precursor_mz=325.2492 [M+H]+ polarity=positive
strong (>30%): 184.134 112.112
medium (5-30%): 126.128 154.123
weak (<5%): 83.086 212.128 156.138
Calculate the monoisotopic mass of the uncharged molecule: 324.2413. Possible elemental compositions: C15H33FN2O4 (-1.6 ppm), C18H32N2O3 (+1.9 ppm), C13H33ClN6O (+4.6 ppm), C18H35ClF2 (+7.4 ppm), C16H31F3N2O (+9.5 ppm); 12 CHNOPSFCl formulas within 10 ppm. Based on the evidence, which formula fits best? C18H32N2O3. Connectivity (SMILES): CC1CCCN(C(=O)COCC(=O)N2CCCC(C)CC2)CC1. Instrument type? Bruker timsTOF Pro 2. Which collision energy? 40 eV. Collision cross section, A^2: 185.2.
